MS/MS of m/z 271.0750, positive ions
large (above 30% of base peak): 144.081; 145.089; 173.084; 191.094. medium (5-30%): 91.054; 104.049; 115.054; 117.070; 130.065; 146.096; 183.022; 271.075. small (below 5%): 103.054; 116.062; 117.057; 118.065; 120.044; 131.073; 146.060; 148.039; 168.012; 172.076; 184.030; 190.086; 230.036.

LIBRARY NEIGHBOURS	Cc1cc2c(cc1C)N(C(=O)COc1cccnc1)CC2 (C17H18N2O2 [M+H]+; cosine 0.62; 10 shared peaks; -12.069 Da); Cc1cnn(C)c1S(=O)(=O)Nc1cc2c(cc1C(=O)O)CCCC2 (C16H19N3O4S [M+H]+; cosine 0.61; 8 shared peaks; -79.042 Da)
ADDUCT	[M+H]+
FORMULA	C11H14N2O4S
GROUPS	carboxylic acid, aniline nitrogen, sulfonamide, benzene ring
SMILES	C(=C)CN(C)c1ccc(S(N)(=O)=O)cc1C(=O)O
INSTRUMENT	Orbitrap ID-X, MSn scans merged into one pseudo-MS2
COLLISION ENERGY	stepped or merged NCE 15/20/40/60
